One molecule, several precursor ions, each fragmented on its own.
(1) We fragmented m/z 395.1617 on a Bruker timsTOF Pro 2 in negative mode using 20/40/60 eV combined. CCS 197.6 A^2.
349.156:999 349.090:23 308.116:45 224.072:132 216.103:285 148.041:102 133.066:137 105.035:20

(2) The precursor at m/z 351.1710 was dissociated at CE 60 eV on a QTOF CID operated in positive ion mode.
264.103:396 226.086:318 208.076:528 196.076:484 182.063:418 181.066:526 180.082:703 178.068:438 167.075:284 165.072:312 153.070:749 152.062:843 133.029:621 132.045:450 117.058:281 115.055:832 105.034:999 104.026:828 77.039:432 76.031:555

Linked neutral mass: 350.1635 from 395.1617 as [M+HCOO]-; 350.1637 from 351.1710 as [M+H]+
Q: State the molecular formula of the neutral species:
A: C21H22N2O3
Q: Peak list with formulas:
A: from the [M+H]+ precursor, 180.082 C13H10N+, 133.029 C8H5O2+, 115.055 C9H7+, 105.034 C7H5O+, 104.026 C7H4O+
Q: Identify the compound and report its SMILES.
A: Cc1ccc2c(c1)N(C(=O)c1cccc(C(=O)NC3CC3)c1)CC(C)O2
Q: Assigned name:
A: N-cyclopropyl-3-(2,6-dimethyl-3,4-dihydro-2H-1,4-benzoxazine-4-carbonyl)benzamide
